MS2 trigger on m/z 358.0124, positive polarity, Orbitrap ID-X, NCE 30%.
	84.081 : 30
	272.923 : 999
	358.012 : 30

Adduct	[M+H]+
Formula	C14H16INS
Diagnostic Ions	84.081 = tetrahydropyridinium (piperidine type)
Smiles	Ic1ccc2scc(CN3CCCCC3)c2c1
Name	1-[(5-iodo-1-benzothiophen-3-yl)methyl]piperidine
